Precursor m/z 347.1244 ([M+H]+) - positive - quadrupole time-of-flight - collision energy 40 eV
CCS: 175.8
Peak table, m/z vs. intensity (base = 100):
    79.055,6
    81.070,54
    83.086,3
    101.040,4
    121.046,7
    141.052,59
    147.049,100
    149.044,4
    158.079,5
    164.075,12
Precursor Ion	C15H21F2N2O3S+
Fragments	147.049 C6H11O2S+; 141.052 C8H7F2+; 81.070 C6H9+
Formula	C15H20F2N2O3S
Smiles	O=C(NCCc1c(F)cccc1F)NCC1CCS(=O)(=O)CC1
